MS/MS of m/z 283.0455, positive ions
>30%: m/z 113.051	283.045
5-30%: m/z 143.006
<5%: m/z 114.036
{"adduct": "[M+H]+", "neutral_mass": "282.0371", "candidate_formulas": "C9H10F3N2O3P (+0.4 ppm), C13H14O3S2 (-0.8 ppm), C13H9ClF2N2O (+3.8 ppm), C12H9F2N2O2P (+4.4 ppm), C9H13F2N2O2PS (-7.5 ppm); 48 CHNOPSFCl formulas within 10 ppm", "formula": "C13H9ClF2N2O", "precursor_ion": "C13H10ClF2N2O+", "smiles": "O=C(Cc1c(F)cccc1Cl)Nc1ccncc1F", "instrument": "Bruker timsTOF Pro 2", "collision_energy": "20 eV", "ccs": "159.8"}
